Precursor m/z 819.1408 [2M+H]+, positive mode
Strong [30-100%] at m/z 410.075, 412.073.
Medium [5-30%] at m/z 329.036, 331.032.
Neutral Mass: 409.0675
Formula: C15H18ClF2N3O4S
Instrument: Bruker timsTOF Pro 2
Collision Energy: 20 eV
Ccs: 272.3
